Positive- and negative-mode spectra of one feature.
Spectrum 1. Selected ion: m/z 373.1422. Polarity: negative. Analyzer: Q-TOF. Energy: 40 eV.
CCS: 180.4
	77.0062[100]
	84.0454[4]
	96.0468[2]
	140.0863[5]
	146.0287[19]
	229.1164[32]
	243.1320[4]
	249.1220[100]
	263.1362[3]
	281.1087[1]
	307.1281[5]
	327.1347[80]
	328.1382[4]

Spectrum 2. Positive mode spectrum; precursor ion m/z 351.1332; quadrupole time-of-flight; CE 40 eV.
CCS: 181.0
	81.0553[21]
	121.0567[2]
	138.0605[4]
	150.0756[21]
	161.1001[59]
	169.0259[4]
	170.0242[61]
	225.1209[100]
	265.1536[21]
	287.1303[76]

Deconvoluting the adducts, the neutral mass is 328.1440 from 373.1422 as [M+HCOO]-, 328.1440 from 351.1332 as [M+Na]+.
Question: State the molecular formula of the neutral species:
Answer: C13H23F3N2O2S
Question: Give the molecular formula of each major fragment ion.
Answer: from the [M+HCOO]- precursor, 327.1347 C13H22F3N2O2S-; 249.1220 C11H16F3N2O-; 146.0287 C5H8NO2S-; 140.0863 C8H11FN-; 77.0062 C2H5OS-
Question: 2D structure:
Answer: CC(CS(C)=O)NC(=O)N1CCC(C(F)(F)F)C(C)(C)C1
